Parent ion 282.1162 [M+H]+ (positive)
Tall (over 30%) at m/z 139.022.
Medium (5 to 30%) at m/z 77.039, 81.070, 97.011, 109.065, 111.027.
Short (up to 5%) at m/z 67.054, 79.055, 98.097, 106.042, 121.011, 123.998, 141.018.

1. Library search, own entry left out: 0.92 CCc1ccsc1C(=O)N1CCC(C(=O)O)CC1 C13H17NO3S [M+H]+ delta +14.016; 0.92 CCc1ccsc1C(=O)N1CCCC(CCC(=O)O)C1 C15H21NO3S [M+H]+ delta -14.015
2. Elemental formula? C14H19NO3S
3. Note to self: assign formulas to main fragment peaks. 139.022 C7H7OS+, 121.011 C7H5S+, 111.027 C6H7S+, 109.065 C7H9O+, 97.011 C5H5S+, 81.070 C6H9+, 79.055 C6H7+, 77.039 C6H5+
4. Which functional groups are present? carboxylic acid, amide, thiophene
5. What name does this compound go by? 2-(3-ethylthiophene-2-amido)cyclohexane-1-carboxylic acid
6. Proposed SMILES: CCc1ccsc1C(=O)NC1CCCCC1C(=O)O
7. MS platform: Bruker timsTOF Pro 2
8. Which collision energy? 40 eV
9. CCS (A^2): 161.8
